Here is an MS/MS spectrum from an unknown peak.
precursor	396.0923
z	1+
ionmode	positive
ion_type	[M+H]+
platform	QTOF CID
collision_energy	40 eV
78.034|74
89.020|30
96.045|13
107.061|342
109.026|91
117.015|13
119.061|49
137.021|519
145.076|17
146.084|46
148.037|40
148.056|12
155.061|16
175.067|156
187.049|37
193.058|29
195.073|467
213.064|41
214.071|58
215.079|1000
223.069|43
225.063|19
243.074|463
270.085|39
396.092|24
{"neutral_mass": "395.0841", "formula": "C16H12F3N5O4", "rdbe": "12", "groups": "aniline nitrogen, nitro, pyridine, pyrrolidine, furan, trifluoromethyl", "smiles": "[N+](=O)([O-])c1ccc(-c2noc(C3(C(F)(F)F)CCN(c4ccccn4)C3)n2)o1"}
